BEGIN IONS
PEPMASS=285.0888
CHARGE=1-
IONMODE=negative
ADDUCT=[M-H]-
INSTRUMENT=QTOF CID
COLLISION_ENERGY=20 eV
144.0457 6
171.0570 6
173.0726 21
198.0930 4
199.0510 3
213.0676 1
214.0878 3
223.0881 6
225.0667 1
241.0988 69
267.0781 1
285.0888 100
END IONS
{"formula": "C15H14N2O4", "groups": "carboxylic acid, amide, benzene ring, pyridine", "smiles": "O=C(O)C1CC1C(=O)NCc1cc(=O)[nH]c2ccccc12"}
